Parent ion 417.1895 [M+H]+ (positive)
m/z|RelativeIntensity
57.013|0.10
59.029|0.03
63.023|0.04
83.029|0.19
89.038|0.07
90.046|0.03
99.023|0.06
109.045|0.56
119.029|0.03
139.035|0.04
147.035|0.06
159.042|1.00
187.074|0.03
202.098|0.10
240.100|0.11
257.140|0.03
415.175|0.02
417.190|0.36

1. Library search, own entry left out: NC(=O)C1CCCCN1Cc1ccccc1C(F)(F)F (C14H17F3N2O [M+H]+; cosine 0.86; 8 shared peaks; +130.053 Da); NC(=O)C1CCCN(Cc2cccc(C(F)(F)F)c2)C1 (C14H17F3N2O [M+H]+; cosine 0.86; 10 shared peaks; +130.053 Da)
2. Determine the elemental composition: C22H23F3N4O
3. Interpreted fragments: 240.100 C13H13F3N+; 159.042 C8H6F3+; 109.045 C7H6F+
4. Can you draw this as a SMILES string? Cn1nc(C2CCN(Cc3cccc(C(F)(F)F)c3)CC2)n(-c2ccccc2)c1=O
5. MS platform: Orbitrap ID-X, MSn scans merged into one pseudo-MS2
6. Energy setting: merged NCE 20/40/45/60
